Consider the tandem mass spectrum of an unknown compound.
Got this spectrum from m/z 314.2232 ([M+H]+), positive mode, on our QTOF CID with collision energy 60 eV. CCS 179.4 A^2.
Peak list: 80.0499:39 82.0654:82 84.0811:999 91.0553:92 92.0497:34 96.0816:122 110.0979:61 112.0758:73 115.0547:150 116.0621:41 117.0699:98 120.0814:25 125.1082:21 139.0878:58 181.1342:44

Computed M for [M+H]+: 314.2232 - 1.0073 = 313.2159
11 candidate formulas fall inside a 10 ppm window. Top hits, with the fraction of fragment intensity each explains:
C19H27N3O +1.6 ppm, 100%
C16H28FN3O2 -2.0 ppm, 87%
C17H32NO2P -3.6 ppm, 86%
C12H24FN9 +6.6 ppm, 89%
The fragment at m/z 139.0878 argues against C12H24FN9, since only C19H27N3O gives a fit, namely C7H11N2O+.
Taking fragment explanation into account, C19H27N3O ranks highest (+1.6 ppm; RDBE 8).
With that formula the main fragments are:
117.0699 C9H9+, loss of C10H19N3O
115.0547 C9H7+, loss of C10H21N3O
112.0758 C6H10NO+, loss of C13H18N2
96.0816 C6H10N+, loss of C13H18N2O
91.0553 C7H7+, loss of C12H21N3O; benzyl/tropylium
84.0811 C5H10N+, loss of C14H18N2O; tetrahydropyridinium (piperidine type)
82.0654 C5H8N+, loss of C14H20N2O
Substructures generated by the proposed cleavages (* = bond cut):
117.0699 *C1CC1c1ccccc1
115.0547 *C1CC1c1ccccc1
112.0758 *C(=O)N1CCCC(*)C1
91.0553 *C(*)c1ccccc1
Everything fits O=C(NC1CC1c1ccccc1)N1CCCC(N2CCCC2)C1, a C19H27N3O molecule.
